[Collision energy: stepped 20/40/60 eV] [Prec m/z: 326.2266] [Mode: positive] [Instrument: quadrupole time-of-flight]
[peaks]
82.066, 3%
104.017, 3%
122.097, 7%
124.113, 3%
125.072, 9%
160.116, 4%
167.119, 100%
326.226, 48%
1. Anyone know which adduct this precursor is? [M+H]+
2. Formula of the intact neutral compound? C17H31N3OS
3. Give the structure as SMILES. C(NC(=O)N1CCSC(CC)(CC)C1)C1CCN(C2CC2)C1
4. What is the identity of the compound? N-[(1-cyclopropylpyrrolidin-3-yl)methyl]-2,2-diethylthiomorpholine-4-carboxamide
